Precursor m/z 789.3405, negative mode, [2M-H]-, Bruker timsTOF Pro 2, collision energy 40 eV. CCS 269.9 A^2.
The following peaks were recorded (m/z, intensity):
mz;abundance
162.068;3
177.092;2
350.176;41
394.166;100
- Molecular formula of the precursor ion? C46H49N2O10-
- m/z 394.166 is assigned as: C23H24NO5-
- Chemical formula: C23H25NO5
- Double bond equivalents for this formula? 12
- Which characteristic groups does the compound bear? carboxylic acid; amide; methoxy; benzene ring
- 2D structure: c1(OC)cc2c(cc1OC)CCN(C(=O)c1ccc3c(c1)CCC3)C2CC(=O)O
